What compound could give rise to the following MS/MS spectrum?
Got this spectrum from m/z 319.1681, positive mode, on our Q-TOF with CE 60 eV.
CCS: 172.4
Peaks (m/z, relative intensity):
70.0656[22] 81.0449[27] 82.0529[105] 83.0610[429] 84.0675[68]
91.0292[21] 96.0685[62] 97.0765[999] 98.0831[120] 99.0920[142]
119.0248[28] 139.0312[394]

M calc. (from [M+H]+): 319.1681 - 1.0073 = 318.1608 Da
Got 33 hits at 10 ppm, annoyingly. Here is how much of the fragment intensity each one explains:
C17H23ClN4 -0.9 ppm, 100%
C15H19FN6O +1.2 ppm, 100%
C12H20F2N6O2 -2.4 ppm, 100%
C13H24FN4O2P -4.0 ppm, 100%
C15H22N6S -5.8 ppm, 100%
C15H19FN6O and C17H23ClN4 explain the fragments about equally well. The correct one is C15H19FN6O (+1.2 ppm, RDBE 9).
The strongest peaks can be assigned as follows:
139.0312 C6H4FN2O+, loss of C9H16N4
99.0920 C5H11N2+, loss of C10H9FN4O
97.0765 C5H9N2+, loss of C10H11FN4O
83.0610 C4H7N2+, loss of C11H13FN4O
82.0529 C4H6N2+, loss of C11H14FN4O
Structural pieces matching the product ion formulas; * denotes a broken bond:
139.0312 *C(=O)Nc1ccncc1F
99.0920 *C1CN(*)CCN1C
97.0765 *C1CN(*)CCN1C
83.0610 *c1nccn1C
We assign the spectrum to N-(3-fluoropyridin-4-yl)-4-methyl-3-(1-methyl-1H-imidazol-2-yl)piperazine-1-carboxamide, formula C15H19FN6O, SMILES CN1CCN(C(=O)Nc2ccncc2F)CC1c1nccn1C.
